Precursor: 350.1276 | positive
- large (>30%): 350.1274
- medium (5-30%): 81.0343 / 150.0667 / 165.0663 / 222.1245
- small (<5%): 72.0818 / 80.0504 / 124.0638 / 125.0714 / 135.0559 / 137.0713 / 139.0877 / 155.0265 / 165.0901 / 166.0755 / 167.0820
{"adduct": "[M+H]+", "neutral_mass": "349.1193", "formula": "C17H20ClN3O3", "fragments": "222.1245 C11H16N3O2+; 167.0820 C8H11N2O2+; 165.0663 C8H9N2O2+; 150.0667 C7H8N3O+; 139.0877 C7H11N2O+; 137.0713 C7H9N2O+; 135.0559 C7H7N2O+; 81.0343 C5H5O+", "groups": "tertiary amine, benzene ring, pyrrolidine, aryl chloride", "name": "2-[(3aS,6aS)-5-[2-(2-chlorophenoxy)ethyl]-hexahydro-1H-furo[3,4-c]pyrrol-3a-yl]-5-methyl-1,3,4-oxadiazole", "smiles": "Cc1nnc(C23COCC2CN(CCOc2ccccc2Cl)C3)o1", "instrument": "Bruker timsTOF Pro 2", "collision_energy": "20/40/60 eV combined", "ccs": "179.5"}
